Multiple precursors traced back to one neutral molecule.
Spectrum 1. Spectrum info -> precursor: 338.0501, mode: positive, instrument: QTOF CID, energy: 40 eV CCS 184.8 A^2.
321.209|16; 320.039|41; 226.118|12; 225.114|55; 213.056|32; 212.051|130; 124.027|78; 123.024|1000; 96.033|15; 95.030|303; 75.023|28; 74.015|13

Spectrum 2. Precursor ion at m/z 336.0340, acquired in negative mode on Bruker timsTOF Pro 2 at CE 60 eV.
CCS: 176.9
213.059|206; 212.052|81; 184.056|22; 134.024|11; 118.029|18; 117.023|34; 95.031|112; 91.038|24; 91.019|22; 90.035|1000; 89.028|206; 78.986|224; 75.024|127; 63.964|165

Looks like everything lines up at 337.0428 from 338.0501 as [M+H]+, 337.0413 from 336.0340 as [M-H]- neutral.
1. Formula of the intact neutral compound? C15H12FNO5S
2. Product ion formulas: from the [M-H]- precursor, 95.031 C6H4F-; 90.035 C6H4N-; 78.986 CH3O2S-; 75.024 C6H3-; 63.964 O2S-
3. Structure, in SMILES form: O=S(C)(=O)c1cc(NC(=O)c2cccc(F)c2)cc(C(=O)O)c1
